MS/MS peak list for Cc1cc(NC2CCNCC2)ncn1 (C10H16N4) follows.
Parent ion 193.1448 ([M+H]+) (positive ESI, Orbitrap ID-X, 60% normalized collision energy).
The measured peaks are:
110.0708: 100 | 93.0444: 3 | 84.0804: 23 | 83.0600: 16 | 82.0647: 3 | 69.0444: 5 | 67.0539: 5 | 66.0335: 5 | 56.0492: 46 | 55.0540: 75 | 42.0337: 18
